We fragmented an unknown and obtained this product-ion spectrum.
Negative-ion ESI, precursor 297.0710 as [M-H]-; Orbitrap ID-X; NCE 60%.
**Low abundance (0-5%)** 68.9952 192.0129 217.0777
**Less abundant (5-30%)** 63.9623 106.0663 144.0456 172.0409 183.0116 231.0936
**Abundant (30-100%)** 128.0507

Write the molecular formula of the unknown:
C16H14N2O2S
Propose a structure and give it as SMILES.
Cc1ccccc1NS(=O)(=O)c1cccc2ncccc12
